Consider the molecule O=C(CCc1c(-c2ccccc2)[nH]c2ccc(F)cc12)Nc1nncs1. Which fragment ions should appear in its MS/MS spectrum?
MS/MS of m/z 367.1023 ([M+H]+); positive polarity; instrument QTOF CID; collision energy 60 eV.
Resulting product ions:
101.0390=3,102.0124=86 = C2H4N3S+,104.0077=4,128.0498=17 = C9H6N+,146.0405=8 = C9H5FN+,176.0625=6,177.0707=46,195.0628=2,196.0690=93,197.0765=95,203.0737=7,204.0816=64,209.0643=11 = C14H8FN+,222.0723=53 = C15H9FN+,223.0788=55 = C15H10FN+,224.0873=100 = C15H11FN+
CCS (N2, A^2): 179.0
